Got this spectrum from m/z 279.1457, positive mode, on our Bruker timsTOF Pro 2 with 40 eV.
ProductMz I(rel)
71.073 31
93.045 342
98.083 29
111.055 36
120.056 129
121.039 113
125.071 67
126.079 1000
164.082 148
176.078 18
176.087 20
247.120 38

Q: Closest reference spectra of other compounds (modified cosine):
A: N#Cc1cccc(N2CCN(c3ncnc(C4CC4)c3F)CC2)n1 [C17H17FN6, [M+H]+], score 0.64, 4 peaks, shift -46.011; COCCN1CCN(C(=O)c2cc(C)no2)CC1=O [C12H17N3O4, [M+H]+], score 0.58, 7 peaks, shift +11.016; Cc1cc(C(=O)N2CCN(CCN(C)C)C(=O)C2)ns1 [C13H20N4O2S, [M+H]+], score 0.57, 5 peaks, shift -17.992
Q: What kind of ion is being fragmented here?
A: [M+H]+
Q: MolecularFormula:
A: C13H18N4O3
Q: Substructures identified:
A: amide, lactam, methoxy, piperazine
Q: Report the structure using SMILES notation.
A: O=C(c1cnc(C)cn1)N1CCN(CCOC)C(=O)C1
